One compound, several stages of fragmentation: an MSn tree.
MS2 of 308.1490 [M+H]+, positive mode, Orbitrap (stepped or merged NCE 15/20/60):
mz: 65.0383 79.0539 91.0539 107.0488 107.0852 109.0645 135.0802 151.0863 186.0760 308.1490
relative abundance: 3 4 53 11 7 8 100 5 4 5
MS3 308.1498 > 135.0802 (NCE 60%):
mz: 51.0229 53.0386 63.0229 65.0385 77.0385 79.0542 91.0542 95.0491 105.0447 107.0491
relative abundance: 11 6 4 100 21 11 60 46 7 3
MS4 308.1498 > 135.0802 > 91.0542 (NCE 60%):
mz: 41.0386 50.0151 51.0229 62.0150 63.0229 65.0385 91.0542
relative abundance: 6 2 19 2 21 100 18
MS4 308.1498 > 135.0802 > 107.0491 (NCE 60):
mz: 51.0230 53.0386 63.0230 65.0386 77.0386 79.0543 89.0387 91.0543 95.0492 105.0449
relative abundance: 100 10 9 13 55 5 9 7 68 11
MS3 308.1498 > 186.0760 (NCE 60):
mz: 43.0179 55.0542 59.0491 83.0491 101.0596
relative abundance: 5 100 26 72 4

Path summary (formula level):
C16H22NO5+ -(C7H11NO4)-> C9H11O+ -(C2H4O)-> C7H7+
C16H22NO5+ -(C7H11NO4)-> C9H11O+ -(C2H4)-> C7H7O+
C16H22NO5+ -(C8H10O)-> C8H12NO4+
Which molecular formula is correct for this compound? C16H21NO5
Compound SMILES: CCOc1ccccc1CNC(=O)C1CC(C)C(C(=O)O)O1
Compound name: rac-(2R,3R,5R)-5-{[(2-ethoxyphenyl)methyl]carbamoyl}-3-methyloxolane-2-carboxylic acid
